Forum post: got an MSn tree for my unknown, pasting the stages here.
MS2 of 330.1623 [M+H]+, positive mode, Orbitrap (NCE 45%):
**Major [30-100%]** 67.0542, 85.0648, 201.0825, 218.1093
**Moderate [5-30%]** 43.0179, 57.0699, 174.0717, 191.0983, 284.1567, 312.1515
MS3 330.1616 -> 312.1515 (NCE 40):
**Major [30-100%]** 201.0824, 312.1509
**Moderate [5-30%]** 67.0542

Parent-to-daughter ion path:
C18H21FN3O2+ -(H2O)-> C18H19FN3O+
Deduce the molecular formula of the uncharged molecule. C18H20FN3O2
Proposed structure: O=C(Nc1nn(-c2ccc(F)cc2)c2c1CCC2)C1CCOCC1
